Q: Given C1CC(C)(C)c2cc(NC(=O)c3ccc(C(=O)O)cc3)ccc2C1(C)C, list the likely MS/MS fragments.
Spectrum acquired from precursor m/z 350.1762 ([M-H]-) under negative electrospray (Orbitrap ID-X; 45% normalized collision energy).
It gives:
strong (>30%): 306.1850 [C21H24NO-]
medium (5-30%): 41.9980 [CNO-] 290.1539 [C20H20NO-] 291.1617 [C20H21NO-]
weak (<5%): 121.0287 [C7H5O2-] 350.1753 [C22H24NO3-]
